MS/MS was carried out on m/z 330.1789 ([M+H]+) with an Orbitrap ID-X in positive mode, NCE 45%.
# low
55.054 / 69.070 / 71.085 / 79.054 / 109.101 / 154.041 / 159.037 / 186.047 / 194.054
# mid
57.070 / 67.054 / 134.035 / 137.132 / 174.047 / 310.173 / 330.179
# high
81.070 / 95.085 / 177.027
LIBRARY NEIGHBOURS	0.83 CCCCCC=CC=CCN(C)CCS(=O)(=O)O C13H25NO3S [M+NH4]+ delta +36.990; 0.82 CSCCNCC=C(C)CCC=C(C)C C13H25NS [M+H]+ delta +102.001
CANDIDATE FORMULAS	C16H22F3N3O (+0.4 ppm), C14H19N9O (+1.1 ppm), C18H26ClF2N (-1.7 ppm), C13H29ClFN3OS (+3.7 ppm); 16 CHNOPSFCl formulas within 5 ppm
FORMULA	C16H22F3N3O
FRAGMENTS	177.027 C6H4F3N2O+, 95.085 C7H11+, 81.070 C6H9+
GROUPS	amide; pyrrolidine; pyrazole; trifluoromethyl
SMILES	Cn1ncc(C(=O)N2CC3(C)CC2CC(C)(C)C3)c1C(F)(F)F
NAME	1,3,3-trimethyl-6-[1-methyl-5-(trifluoromethyl)-1H-pyrazole-4-carbonyl]-6-azabicyclo[3.2.1]octane
